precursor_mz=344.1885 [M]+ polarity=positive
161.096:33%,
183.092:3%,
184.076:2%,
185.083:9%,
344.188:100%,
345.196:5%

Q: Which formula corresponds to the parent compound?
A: C23H24N2O
Q: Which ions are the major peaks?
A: 161.096 C11H13O+
Q: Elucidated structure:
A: CC(C)(C)c1ccc(C(=O)Nc2ccc(Nc3ccccc3)cc2)cc1
Q: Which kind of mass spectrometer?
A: Orbitrap ID-X
Q: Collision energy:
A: NCE 20%
